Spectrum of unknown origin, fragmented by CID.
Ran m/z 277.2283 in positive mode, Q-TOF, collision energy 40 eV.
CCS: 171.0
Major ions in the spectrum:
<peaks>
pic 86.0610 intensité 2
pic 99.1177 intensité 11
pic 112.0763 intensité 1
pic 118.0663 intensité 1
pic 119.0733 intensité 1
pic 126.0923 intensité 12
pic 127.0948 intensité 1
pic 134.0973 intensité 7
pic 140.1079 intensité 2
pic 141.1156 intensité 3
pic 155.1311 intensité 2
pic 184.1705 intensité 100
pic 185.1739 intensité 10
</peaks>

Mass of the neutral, [M+H]+ basis: 277.2283 - 1.0073 = 276.2210 Da
Note: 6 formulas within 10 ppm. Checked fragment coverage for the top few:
C14H29FN2O2 -1.0 ppm, 77%
C15H33O2P -2.9 ppm, 7%
C17H28N2O +3.1 ppm, 93%
C10H25FN8 +8.7 ppm, 8%
C14H32N2OS -9.1 ppm, 77%
Since C17H28N2O explains more fragment intensity than any rival, it was chosen (+3.1 ppm, RDBE 5).
Candidate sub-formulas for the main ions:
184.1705 C11H22NO+, loss of C6H7N
141.1156 C8H15NO+, loss of C9H14N
134.0973 C9H12N+, loss of C8H17NO
126.0923 C7H12NO+, loss of C10H17N
99.1177 C7H15+, loss of C10H14N2O
For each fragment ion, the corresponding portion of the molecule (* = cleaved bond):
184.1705 *C(C)CNC(=O)C(C)(CC)CCC
141.1156 *NC(=O)C(C)(CC)CCC
134.0973 *CC(C)Nc1ccccc1
99.1177 *C(C)(CC)CCC
Identity: 2-ethyl-2-methyl-N-[2-(phenylamino)propyl]pentanamide, C17H28N2O, structure CCCC(C)(CC)C(=O)NCC(C)Nc1ccccc1.
